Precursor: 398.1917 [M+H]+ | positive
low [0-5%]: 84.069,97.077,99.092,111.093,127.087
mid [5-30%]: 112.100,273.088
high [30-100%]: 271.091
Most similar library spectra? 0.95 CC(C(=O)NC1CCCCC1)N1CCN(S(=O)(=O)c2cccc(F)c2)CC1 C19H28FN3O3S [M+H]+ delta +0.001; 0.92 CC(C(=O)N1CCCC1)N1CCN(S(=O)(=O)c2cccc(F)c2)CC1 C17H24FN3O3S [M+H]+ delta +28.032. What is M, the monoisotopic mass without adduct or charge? 397.1835. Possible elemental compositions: C27H24FNO (+0.6 ppm), C12H28N7O6P (+1.4 ppm), C19H28FN3O3S (+2.2 ppm), C20H21F2N7 (+4.5 ppm), C27H27NS (-5.0 ppm); 83 CHNOPSFCl formulas within 10 ppm. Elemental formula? C19H28FN3O3S. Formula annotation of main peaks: 271.091 C12H16FN2O2S+; 112.100 C6H12N2+; 97.077 C5H9N2+. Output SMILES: CC(C(=O)NC1CCCCC1)N1CCN(S(=O)(=O)c2ccccc2F)CC1. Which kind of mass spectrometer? Bruker timsTOF Pro 2. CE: 40 eV. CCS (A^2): 201.3.
